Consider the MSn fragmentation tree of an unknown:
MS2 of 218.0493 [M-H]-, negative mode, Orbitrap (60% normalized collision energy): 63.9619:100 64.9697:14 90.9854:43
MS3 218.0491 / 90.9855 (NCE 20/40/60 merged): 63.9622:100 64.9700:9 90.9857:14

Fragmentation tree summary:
C8H12NO4S-, minus C6H9NO2 gives C2H3O2S-
1. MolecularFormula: C8H13NO4S
2. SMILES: CC12CCCN1S(=O)(=O)C(C(=O)O)C2
